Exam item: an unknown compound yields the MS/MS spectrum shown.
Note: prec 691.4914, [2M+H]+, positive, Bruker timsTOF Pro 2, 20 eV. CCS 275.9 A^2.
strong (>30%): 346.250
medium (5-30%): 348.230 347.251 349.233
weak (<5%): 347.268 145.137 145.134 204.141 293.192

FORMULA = C20H31N3O2
SMILES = CC(=O)NC1CCCN(C(=O)c2cccc(NC(C)C(C)C)c2C)C1
